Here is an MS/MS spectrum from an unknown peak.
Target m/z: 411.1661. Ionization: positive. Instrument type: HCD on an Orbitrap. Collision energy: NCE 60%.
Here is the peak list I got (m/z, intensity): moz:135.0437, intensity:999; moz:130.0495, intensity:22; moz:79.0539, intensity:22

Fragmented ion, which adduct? [M+H]+
If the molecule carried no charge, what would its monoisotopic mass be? 410.1590
The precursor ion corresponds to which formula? C21H23N4O5+
Product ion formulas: 135.0437 C8H7O2+
Which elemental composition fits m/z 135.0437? C8H7O2+
What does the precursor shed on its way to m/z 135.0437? C13H16N4O3
Identify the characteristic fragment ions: 135.0437 = methylenedioxybenzyl or methoxybenzoyl
Best-fit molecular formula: C21H22N4O5
Rings/DBs: 13
What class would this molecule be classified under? Carboxylic acids and derivatives / Amino acids, peptides, and analogues
Which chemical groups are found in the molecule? amide; lactam; urea; benzene ring
Any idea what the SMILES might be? O=C(CCCNC(=O)N1CC(=O)Nc2ccccc21)NCc1ccc2c(c1)OCO2
